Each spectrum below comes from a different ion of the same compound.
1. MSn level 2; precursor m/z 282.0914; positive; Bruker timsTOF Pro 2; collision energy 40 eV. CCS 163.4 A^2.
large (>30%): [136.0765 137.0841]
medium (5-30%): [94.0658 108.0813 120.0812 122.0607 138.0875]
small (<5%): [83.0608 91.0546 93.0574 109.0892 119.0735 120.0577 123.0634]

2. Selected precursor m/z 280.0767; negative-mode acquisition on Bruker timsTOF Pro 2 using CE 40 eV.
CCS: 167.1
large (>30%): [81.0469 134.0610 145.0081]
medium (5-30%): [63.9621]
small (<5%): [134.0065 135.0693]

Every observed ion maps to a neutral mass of 281.0841 from 282.0914 as [M+H]+; 281.0840 from 280.0767 as [M-H]-.
1. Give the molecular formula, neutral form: C12H15N3O3S
2. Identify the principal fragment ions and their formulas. from the [M-H]- precursor, 145.0081 C4H5N2O2S-, 134.0610 C8H8NO-, 81.0469 C4H5N2-, 63.9621 O2S-
3. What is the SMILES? Cc1ccc(NS(=O)(=O)c2cn(C)cn2)c(C)c1O
